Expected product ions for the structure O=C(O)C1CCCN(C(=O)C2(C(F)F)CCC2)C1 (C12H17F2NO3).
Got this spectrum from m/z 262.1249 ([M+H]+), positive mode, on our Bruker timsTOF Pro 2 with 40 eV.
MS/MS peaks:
65.0391 8
77.0200 52
84.0815 14
85.0451 100
105.0518 47
110.0610 4
113.0407 2
133.0468 5
188.0874 3
216.1204 6
